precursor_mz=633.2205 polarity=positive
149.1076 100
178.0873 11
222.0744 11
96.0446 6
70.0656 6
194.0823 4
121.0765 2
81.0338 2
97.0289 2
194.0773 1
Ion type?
[2M+H]+
Give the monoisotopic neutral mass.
316.1059
Which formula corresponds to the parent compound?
C16H16N2O5
Which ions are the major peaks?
222.0744 C11H12NO4+; 194.0823 C10H12NO3+; 178.0873 C10H12NO2+; 96.0446 C5H6NO+; 70.0656 C4H8N+
Any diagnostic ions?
70.0656 = pyrrolinium (proline/pyrrolidine immonium)
Functional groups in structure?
carboxylic acid; amide; pyridine; pyrrolidine; furan
Tentative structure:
O=C(O)C1CCCN1C(=O)c1ccc(Cn2ccccc2=O)o1
Which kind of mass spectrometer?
Bruker timsTOF Pro 2
Energy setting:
60 eV
Collision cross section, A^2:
233.1
